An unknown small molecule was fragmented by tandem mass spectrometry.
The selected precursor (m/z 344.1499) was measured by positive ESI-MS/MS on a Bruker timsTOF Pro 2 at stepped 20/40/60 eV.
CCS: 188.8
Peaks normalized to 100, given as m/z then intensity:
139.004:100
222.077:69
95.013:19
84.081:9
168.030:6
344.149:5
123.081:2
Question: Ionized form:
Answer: [M+H]+
Question: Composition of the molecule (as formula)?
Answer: C19H21NO5
Question: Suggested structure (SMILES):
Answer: C(=O)(c1ccc(C(=O)O)o1)N1CCC(Oc2cc(C)ccc2C)CC1
Question: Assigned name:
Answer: 5-[4-(2,5-dimethylphenoxy)piperidine-1-carbonyl]furan-2-carboxylic acid
